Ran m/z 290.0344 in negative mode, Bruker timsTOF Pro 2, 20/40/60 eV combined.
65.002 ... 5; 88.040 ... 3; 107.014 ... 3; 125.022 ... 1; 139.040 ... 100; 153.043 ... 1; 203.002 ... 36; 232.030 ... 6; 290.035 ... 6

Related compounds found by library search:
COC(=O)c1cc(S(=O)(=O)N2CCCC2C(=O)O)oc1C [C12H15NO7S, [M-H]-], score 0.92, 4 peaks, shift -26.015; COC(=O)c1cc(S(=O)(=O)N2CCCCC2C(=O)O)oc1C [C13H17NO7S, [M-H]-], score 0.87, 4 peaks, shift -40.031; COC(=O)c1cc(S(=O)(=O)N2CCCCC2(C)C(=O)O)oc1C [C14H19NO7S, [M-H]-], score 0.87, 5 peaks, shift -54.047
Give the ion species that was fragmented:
[M-H]-
Which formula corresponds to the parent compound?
C10H13NO7S
Q: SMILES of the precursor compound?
COC(=O)c1cc(S(=O)(=O)N(C)CC(=O)O)oc1C
